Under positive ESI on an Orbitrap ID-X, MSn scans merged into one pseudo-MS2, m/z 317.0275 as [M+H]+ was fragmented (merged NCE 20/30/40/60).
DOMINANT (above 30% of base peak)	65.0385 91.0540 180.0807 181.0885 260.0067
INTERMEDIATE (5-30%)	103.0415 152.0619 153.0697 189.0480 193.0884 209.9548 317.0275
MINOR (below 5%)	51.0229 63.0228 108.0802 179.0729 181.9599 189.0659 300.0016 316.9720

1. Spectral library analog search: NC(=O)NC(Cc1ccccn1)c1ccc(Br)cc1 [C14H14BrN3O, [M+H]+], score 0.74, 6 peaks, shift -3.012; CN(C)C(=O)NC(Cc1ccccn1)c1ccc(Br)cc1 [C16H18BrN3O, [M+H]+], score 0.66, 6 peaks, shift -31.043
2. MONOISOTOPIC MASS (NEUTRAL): 316.0211
3. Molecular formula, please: C15H13BrN2O
4. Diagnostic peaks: 91.0540 = benzyl/tropylium
5. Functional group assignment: lactam, secondary amine, benzene ring, aryl bromide
6. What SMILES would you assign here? O=C1CNC(c2ccccc2)c2cc(Br)ccc2N1
